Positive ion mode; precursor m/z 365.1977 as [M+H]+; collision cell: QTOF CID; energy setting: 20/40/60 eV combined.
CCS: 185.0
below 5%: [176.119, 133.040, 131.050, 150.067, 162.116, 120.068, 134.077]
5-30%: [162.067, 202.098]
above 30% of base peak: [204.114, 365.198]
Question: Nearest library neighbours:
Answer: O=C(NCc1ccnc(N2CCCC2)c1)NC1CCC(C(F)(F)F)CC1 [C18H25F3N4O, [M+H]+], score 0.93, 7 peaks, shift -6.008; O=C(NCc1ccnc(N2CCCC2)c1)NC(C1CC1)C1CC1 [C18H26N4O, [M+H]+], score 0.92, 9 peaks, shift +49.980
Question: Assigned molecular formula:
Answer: C21H24N4O2
Question: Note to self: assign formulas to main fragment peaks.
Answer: 204.114 C11H14N3O+; 202.098 C11H12N3O+; 162.067 C8H8N3O+
Question: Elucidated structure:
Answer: CN(Cc1cc2ccccc2o1)C(=O)NCc1ccnc(N2CCCC2)c1
